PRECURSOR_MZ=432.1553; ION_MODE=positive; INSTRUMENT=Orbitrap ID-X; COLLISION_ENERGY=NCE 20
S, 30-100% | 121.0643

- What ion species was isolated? [M+H]+
- What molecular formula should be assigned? C24H21N3O5
- Characteristic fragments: 121.0643 = methoxybenzyl
- What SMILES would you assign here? COC(=O)c1ccc(Cn2c(=O)n(Cc3ccc(OC)cc3)c(=O)c3ncccc32)cc1
